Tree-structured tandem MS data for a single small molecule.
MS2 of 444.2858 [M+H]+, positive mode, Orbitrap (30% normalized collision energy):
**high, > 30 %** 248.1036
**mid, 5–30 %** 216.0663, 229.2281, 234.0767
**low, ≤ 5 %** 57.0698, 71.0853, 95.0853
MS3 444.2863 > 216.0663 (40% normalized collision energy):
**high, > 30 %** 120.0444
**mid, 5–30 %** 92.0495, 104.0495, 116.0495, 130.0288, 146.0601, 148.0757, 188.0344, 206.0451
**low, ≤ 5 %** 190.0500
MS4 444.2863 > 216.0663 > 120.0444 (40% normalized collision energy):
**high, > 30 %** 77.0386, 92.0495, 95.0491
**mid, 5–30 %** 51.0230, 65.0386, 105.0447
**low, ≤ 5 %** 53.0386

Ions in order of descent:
C25H38N3O4+ -(C13H28N2O)-> C12H10NO3+
{"formula": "C25H37N3O4", "smiles": "CCCCCCCCCCCCC(=O)NNC(=O)c1c(O)c2ccccc2n(CC)c1=O"}
